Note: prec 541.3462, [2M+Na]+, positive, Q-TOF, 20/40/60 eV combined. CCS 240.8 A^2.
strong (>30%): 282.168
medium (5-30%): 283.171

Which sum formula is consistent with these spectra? C13H25NO4. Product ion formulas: 282.168 C13H25NNaO4+.
